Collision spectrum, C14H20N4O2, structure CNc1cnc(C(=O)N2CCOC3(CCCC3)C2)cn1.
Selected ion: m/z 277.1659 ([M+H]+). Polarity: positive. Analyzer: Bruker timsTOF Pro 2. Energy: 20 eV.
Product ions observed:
[108.056 | 7 (C5H6N3+); 124.113 | 23 (C8H14N+); 136.051 | 100 (C6H6N3O+); 154.062 | 8; 179.093 | 30 (C8H11N4O+); 180.082 | 7; 197.104 | 29 (C8H13N4O2+); 277.167 | 47 (C14H21N4O2+)]
CCS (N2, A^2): 164.5
